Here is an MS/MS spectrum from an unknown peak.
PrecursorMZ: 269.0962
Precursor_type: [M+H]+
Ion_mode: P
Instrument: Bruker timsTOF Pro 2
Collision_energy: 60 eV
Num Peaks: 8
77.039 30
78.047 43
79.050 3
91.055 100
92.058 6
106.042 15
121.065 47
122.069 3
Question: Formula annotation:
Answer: C12H16N2O3S
Question: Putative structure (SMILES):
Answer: CNC(=O)NC(=O)CSCc1cccc(OC)c1
Question: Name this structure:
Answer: 1-(2-{[(3-methoxyphenyl)methyl]sulfanyl}acetyl)-3-methylurea
